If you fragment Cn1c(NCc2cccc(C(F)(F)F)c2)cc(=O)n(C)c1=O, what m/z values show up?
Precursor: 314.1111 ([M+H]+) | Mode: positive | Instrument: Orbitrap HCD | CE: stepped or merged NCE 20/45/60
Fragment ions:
0-5%: 55.0178, 82.0286, 156.0443, 181.0460, 197.0710, 216.0696, 217.0773, 237.0835, 274.0988
5-30%: 57.0447, 159.0416
30-100%: 111.0552, 168.0767, 294.1049, 314.1108
